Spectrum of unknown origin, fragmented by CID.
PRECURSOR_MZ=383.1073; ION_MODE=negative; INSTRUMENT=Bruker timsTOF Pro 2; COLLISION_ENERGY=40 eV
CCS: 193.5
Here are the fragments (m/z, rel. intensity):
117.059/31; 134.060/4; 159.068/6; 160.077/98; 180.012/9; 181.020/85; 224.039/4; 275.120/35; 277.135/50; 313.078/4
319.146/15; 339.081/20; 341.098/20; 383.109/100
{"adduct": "[M-H]-", "neutral_mass": "384.1144", "formula": "C20H20N2O4S", "rdbe": "12", "smiles": "O=S(=O)(Nc1ccc2oc(C)c(C)c2c1)c1ccc2c(c1)N(C(C)=O)CC2"}
